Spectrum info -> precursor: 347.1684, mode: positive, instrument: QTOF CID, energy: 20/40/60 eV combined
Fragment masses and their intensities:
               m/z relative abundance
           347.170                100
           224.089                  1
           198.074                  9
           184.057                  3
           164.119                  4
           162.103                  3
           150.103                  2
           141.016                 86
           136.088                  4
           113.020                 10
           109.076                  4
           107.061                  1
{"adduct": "[M+H]+", "neutral_mass": "346.1605", "precursor_ion": "C18H21F2N4O+", "fragments": "198.074 C10H10F2NO+; 141.016 C7H3F2O+; 113.020 C6H3F2+", "formula": "C18H20F2N4O", "rdbe": "10", "groups": "amide, aniline nitrogen, benzene ring, aryl fluoride", "smiles": "Cc1cnc(C)c(N2CCCN(C(=O)c3ccc(F)cc3F)CC2)n1"}
